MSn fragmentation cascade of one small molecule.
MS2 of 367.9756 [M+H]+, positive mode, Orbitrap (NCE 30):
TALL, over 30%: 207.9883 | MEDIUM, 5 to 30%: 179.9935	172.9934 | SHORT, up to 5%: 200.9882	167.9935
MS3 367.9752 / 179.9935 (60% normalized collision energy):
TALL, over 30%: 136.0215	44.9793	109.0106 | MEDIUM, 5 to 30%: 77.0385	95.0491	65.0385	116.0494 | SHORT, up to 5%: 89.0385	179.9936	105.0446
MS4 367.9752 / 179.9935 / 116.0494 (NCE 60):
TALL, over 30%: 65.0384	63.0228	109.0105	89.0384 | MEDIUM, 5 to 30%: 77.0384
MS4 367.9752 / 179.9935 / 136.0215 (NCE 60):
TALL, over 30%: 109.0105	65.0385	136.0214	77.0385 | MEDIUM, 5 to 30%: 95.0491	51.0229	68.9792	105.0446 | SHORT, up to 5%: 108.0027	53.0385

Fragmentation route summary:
C14H11ClN3OS3+, minus C6H5ClN2OS gives C8H6NS2+, minus CS gives C7H6NS+
{"formula": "C14H10ClN3OS3", "smiles": "O=C(CSc1nc2ccccc2s1)NN=Cc1ccc(Cl)s1"}
